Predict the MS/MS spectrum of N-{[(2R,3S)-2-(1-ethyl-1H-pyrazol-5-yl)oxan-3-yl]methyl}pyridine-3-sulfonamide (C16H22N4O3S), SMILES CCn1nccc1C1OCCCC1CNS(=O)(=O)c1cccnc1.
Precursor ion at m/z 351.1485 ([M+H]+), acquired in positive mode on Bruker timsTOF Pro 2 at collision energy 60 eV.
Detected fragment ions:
-----
78.035 999 C5H4N+
80.050 73 C5H6N+
81.046 244 C4H5N2+
95.024 41 C4H3N2O+
97.066 47 C6H9O+
107.062 109 C6H7N2+
108.081 56
109.077 150 C6H9N2+
119.061 51 C7H7N2+
121.077 141 C7H9N2+
135.093 155 C8H11N2+
181.134 85 C10H17N2O+
-----
